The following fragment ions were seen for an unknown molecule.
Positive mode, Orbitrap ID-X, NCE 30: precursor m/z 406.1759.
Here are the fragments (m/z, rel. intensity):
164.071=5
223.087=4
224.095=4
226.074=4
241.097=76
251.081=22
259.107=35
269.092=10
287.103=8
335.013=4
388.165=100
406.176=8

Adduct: [M+H]+
Formula: C23H23N3O4
Groups: amide; methoxy; benzene ring; pyridine
Smiles: COc1ccc(C)cc1NC(=O)c1ccc(C(=O)Nc2cc(C)ccc2OC)nc1
